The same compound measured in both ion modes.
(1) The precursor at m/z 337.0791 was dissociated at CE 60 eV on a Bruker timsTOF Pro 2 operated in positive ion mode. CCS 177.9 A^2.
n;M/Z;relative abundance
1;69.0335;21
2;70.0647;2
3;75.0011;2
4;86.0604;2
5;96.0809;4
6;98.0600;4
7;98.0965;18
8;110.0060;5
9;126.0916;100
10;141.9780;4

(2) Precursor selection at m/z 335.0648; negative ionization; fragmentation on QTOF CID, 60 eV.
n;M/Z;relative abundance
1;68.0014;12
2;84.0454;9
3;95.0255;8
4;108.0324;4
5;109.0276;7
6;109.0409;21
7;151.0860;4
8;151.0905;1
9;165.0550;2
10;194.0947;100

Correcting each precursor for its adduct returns 336.0718 from 337.0791 as [M+H]+; 336.0721 from 335.0648 as [M-H]-.
{"formula": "C14H16N4O2S2", "fragments": "from the [M-H]- precursor, 151.0860 C8H11N2O-, 109.0409 C5H5N2O-, 109.0276 C6H5O2-, 108.0324 C5H4N2O-, 84.0454 C4H6NO-", "smiles": "CCC(C(=O)Nc1nc(-c2ccsc2)ns1)N1CCCC1=O"}
